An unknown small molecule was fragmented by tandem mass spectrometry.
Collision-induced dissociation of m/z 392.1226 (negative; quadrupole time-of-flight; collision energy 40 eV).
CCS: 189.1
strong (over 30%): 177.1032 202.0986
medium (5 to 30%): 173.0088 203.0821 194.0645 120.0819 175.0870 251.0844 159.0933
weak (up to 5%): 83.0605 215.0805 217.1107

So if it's [M-H]-, the molecule itself is 392.1226 + 1.0073 = 393.1299 Da.
Elemental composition C17H23N5O2S2 (+1.4 ppm, RDBE 9), picked from 141 formulas within 10 ppm.
Sub-formulas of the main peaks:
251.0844 C12H15N2O2S-, loss of C5H7N3S
203.0821 C11H11N2O2-, loss of C6H11N3S2
177.1032 C10H13N2O-, loss of C7H9N3OS2
175.0870 C10H11N2O-, loss of C7H11N3OS2
120.0819 C8H10N-, loss of C9H12N4O2S2
Give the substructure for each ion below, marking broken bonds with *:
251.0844 *SCC(=O)NCC(=O)Nc1c(C)cccc1C
203.0821 *C(=O)NCC(=O)Nc1c(C)cccc1C
177.1032 *NCC(=O)Nc1c(C)cccc1C
175.0870 *NCC(=O)Nc1c(C)cccc1C
Output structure Cc1cccc(C)c1NC(=O)CNC(=O)CSc1nnc(NC(C)C)s1, formula C17H23N5O2S2.
